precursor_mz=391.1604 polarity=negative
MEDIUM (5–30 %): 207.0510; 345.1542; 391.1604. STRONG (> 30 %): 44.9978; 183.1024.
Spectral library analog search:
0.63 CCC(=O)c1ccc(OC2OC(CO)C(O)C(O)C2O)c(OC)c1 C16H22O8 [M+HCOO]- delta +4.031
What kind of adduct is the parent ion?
[M+HCOO]-
Which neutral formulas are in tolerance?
C16H25F2N2O2P (+0.1 ppm), C16H26O8 (-1.6 ppm), C12H28ClFN4O2S (+4.7 ppm); 28 CHNOPSFCl formulas within 5 ppm
Best-fit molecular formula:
C16H26O8
Any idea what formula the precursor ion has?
C17H27O10-
Likely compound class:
Terpene glycosides
Metabolite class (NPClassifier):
Terpenoids > Monoterpenoids
Can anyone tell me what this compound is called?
[(2S,3R,4S,5S,6R)-3,4,5-trihydroxy-6-(hydroxymethyl)oxan-2-yl] (2E,6E)-8-hydroxy-2,6-dimethylocta-2,6-dienoate
Translate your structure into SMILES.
CC(=CCO)CCC=C(C)C(=O)OC1OC(CO)C(O)C(O)C1O
Source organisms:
Radermachera sinica, Penstemon virens
MS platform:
Orbitrap ID-X
CE:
NCE 15/20/60 merged
